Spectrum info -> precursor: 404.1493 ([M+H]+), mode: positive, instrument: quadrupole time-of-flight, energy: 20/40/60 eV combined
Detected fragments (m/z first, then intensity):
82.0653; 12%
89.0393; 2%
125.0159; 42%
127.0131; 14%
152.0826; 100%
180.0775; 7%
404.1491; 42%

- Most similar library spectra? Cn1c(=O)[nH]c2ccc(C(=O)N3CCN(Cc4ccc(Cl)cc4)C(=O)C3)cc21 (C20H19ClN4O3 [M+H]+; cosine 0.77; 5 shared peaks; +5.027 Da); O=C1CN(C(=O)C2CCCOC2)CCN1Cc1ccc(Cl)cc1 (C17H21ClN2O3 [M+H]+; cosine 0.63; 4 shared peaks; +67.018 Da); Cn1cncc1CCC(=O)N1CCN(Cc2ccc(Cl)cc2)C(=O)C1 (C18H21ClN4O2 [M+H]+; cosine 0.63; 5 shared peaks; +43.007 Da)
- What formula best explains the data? C19H22ClN5O3
- SMILES: O=C(Cn1nc2n(c1=O)CCCC2)N1CCN(Cc2ccc(Cl)cc2)C(=O)C1
